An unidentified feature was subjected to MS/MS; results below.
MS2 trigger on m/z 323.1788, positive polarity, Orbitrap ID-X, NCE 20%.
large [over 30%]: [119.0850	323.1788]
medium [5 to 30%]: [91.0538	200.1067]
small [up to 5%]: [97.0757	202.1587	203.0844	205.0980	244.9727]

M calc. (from [M+H]+): 323.1788 - 1.0073 = 322.1715 Da
13 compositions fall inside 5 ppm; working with C17H26N2O2S (+0.1 ppm; RDBE 6).
Identify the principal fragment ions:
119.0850 C9H11+, loss of C8H16N2O2S
91.0538 C7H7+, loss of C10H20N2O2S; benzyl/tropylium
Fragment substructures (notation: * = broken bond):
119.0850 *Cc1cc(C)ccc1C
Conclusion: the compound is Cc1ccc(C)c(CN2CCCC(NS(=O)(=O)C3CC3)C2)c1, formula C17H26N2O2S.
